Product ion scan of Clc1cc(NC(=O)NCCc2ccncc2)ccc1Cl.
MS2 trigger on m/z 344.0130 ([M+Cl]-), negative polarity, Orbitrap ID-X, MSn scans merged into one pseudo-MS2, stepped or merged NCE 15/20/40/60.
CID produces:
strong (>30%): 159.9725 [C6H4Cl2N-] 308.0362 [C14H12Cl2N3O-] 41.9983 [CNO-]
medium (5-30%): 344.0130 202.9780 [C7H5Cl2N2O-]
weak (<5%): 123.9960 [C6H3ClN-]
